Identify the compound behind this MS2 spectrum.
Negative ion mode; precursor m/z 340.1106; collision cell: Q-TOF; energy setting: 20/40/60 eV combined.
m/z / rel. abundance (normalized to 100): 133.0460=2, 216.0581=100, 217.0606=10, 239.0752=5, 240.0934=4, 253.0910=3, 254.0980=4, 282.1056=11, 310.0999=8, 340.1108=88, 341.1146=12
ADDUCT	[M-H]-
NEUTRAL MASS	341.1176
PRECURSOR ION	C18H15FN3O3-
NEUTRAL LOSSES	CH2O (formaldehyde) to 310.0999
FORMULA	C18H16FN3O3
SMILES	Cc1ccc(F)c(-c2cc(NC(=O)c3occ4c3CCOC4)[nH]n2)c1
